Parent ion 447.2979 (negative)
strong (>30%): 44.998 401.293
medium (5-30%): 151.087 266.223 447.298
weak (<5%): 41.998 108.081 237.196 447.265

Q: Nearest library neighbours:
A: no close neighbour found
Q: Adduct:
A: [M+HCOO]-
Q: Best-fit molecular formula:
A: C23H38N4O2
Q: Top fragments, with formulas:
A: 401.293 C23H37N4O2-; 266.223 C15H28N3O-
Q: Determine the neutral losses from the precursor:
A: CH2O2 (formic acid from the adduct) to 401.293
Q: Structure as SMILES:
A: Cc1[nH]c(C(=O)N2CCC(CC(=O)NCCN3CCCCCC3)CC2)c(C)c1C
Q: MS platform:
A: Orbitrap ID-X
Q: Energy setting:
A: NCE 15/20/60 merged
